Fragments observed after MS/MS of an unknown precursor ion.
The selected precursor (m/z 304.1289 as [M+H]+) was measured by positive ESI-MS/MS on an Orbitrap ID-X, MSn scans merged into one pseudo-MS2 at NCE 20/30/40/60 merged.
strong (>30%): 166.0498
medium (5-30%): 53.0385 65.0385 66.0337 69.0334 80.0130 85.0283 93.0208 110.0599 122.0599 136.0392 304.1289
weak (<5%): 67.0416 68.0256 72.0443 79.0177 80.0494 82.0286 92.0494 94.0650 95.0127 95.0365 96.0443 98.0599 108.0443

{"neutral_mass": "303.1219", "fragments": "166.0498 C8H8NO3+; 136.0392 C7H6NO2+; 110.0599 C6H8NO+", "formula": "C15H17N3O4", "rdbe": "9", "groups": "amide; methoxy; pyridine", "smiles": "c1(C(=O)NCc2cccnc2OC)ccc(OC)nc1OC", "name": "2,6-DIMETHOXY-N-[(2-METHOXYPYRIDIN-3-YL)METHYL]PYRIDINE-3-CARBOXAMIDE"}
